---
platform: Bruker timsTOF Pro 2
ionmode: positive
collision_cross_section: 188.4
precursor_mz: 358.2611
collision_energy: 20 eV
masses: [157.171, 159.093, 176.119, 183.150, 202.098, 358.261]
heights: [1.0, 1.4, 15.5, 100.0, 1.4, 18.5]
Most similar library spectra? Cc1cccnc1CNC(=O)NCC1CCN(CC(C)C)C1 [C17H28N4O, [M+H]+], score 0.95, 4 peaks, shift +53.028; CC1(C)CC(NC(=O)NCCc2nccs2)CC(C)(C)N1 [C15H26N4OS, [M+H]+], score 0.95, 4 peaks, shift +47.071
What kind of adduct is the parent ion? [M+H]+
Exact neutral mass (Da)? 357.2529
Candidate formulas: C20H31N5O (+2.7 ppm), C15H31F4N5 (+6.3 ppm), C19H35NO5 (+6.4 ppm), C17H35N5OS (-6.7 ppm); 10 CHNOPSFCl formulas within 10 ppm
Molecular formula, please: C20H31N5O
Any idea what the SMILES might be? CC(C)CN1CCC(NC(=O)NCCc2nn(C)c3ccccc23)CC1
